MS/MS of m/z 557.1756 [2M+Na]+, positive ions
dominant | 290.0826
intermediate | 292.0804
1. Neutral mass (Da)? 267.0929
2. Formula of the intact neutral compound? C13H17NO3S
3. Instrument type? Bruker timsTOF Pro 2
4. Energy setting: 20/40/60 eV combined
5. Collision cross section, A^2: 231.8
